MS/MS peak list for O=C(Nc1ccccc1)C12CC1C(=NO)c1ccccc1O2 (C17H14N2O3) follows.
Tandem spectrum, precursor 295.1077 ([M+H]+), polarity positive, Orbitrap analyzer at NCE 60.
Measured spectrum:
strong (>30%): 92.0492 95.0489 130.0651 131.0491
medium (5-30%): 65.0384 77.0384 103.0540 104.0493 105.0446 120.0443 131.0728 132.0444 144.0570 146.0600 158.0601 159.0680
